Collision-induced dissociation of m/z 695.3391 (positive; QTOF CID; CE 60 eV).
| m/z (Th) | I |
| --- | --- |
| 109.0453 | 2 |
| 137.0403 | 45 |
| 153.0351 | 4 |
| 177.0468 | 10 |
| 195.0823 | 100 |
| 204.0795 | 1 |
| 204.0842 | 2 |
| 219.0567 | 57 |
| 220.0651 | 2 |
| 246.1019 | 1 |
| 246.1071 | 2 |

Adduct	[2M+H]+
Formula	C18H22FN3O3
Fragments	153.0351 C8H6FO2+, 137.0403 C8H6FO+
Smiles	Cc1nc(C2CCCN2C(=O)c2ccc(F)c(COC(C)C)c2)no1
Name	3-(1-{4-fluoro-3-[(propan-2-yloxy)methyl]benzoyl}pyrrolidin-2-yl)-5-methyl-1,2,4-oxadiazole
